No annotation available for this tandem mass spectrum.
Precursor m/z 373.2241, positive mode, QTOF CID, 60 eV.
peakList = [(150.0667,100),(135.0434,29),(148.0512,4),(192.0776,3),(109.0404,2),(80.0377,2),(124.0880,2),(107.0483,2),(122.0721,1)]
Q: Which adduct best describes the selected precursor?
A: [M+H]+
Q: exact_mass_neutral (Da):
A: 372.2161
Q: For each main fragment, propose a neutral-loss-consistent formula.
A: 150.0667 C7H8N3O+; 148.0512 C7H6N3O+; 135.0434 C8H7O2+
Q: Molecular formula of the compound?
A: C20H28N4O3
Q: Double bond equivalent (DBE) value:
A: 9
Q: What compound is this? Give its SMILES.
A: CC(=O)N(C)c1ccc(NC(=O)N2CC3(CCC3)C2C2CCOCC2)cn1
